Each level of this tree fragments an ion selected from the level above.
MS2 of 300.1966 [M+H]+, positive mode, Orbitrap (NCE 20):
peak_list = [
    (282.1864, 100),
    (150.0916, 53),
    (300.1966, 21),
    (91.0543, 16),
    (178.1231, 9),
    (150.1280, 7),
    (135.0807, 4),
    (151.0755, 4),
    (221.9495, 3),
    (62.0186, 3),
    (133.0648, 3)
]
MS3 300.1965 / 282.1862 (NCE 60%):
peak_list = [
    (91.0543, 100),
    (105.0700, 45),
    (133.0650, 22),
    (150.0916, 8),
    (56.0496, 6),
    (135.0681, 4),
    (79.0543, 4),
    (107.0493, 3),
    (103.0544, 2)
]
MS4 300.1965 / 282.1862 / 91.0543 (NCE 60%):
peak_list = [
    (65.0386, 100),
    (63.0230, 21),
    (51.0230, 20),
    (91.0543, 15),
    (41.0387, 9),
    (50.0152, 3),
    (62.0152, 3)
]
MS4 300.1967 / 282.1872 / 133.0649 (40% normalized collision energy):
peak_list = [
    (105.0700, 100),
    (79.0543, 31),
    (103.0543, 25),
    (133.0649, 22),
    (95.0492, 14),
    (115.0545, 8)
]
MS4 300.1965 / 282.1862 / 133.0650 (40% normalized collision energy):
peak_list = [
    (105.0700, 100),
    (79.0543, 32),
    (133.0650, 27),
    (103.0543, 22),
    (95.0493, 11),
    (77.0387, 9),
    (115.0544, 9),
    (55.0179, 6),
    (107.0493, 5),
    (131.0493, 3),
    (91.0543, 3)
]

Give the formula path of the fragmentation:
C19H26NO2+, minus H2O gives C19H24NO+, minus C12H17NO gives C7H7+
C19H26NO2+, minus H2O gives C19H24NO+, minus C10H15N gives C9H9O+
C19H26NO2+, minus H2O gives C19H24NO+, minus C10H15N gives C9H9O+
{"formula": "C19H25NO2", "class": "Benzenoids > Benzene and substituted derivatives > Phenylpropanes", "smiles": "CC(CCc1ccccc1)NC(C)C(O)c1ccc(O)cc1", "name": "Lopac-N-153"}
